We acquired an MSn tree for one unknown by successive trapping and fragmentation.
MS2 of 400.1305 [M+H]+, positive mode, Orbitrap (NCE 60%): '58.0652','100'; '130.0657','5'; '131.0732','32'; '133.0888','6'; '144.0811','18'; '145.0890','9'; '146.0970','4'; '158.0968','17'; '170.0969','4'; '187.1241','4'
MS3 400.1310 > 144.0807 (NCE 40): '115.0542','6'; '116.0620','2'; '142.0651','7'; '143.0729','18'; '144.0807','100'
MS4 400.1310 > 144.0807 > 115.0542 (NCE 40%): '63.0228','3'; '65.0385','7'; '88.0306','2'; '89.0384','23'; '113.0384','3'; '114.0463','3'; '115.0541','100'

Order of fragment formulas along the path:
C18H21F3N3O2S+ -(C8H11F3N2O2S)-> C10H10N+ -(CH3N)-> C9H7+
Q: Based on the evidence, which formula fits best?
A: C18H20F3N3O2S
Q: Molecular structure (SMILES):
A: Cc1ccc2c(c1)C1CN(C)CCC1N2S(=O)(=O)c1c[nH]c(C(F)(F)F)c1
